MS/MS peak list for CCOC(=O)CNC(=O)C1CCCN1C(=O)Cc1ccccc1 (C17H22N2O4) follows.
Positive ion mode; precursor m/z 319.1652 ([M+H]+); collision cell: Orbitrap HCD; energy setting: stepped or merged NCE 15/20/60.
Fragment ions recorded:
70.0650|1000  188.1072|483  216.1023|250  91.0542|173
